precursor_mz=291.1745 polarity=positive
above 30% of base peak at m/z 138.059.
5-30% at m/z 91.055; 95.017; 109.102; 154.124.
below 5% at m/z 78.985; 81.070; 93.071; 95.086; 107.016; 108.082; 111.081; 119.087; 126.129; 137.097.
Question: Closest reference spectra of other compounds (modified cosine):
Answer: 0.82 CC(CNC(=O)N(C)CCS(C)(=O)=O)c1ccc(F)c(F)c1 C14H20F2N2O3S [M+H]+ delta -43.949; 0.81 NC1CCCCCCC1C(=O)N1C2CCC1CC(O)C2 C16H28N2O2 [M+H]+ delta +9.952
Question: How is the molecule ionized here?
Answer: [M+H]+
Question: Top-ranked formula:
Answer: C13H26N2O3S
Question: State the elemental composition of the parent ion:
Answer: C13H27N2O3S+
Question: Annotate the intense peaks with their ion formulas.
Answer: 154.124 C9H16NO+, 138.059 C4H12NO2S+, 109.102 C8H13+, 95.017 C2H7O2S+, 91.055 C7H7+
Question: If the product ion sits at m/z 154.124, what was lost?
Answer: C4H11NO2S
Question: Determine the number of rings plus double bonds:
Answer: 2
Question: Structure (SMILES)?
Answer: CN(CCS(C)(=O)=O)C(=O)C1CCCCCCC1N
Question: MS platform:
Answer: Bruker timsTOF Pro 2
Question: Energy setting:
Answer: 40 eV
Question: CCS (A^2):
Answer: 164.3
